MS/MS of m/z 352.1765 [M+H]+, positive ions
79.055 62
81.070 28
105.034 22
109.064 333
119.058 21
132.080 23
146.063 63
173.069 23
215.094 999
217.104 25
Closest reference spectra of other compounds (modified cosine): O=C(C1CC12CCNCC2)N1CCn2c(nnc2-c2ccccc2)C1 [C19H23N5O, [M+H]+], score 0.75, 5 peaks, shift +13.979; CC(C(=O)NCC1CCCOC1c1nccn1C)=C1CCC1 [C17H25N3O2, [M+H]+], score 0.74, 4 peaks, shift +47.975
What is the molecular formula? C19H21N5O2
Compound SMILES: Cc1ccc2c(c1)c(=O)n(C)c1nnc(CNC(C)c3ccc(C)o3)n21
Instrument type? Bruker timsTOF Pro 2
Which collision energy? 40 eV
CCS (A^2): 257.8
